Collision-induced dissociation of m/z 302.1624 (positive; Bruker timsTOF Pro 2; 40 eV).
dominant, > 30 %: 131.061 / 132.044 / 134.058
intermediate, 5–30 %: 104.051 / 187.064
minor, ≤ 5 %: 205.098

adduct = [M+H]+
formula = C15H19N5O2
smiles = CC1CCOCCN1C(=O)Cc1ccc(-n2cnnn2)cc1
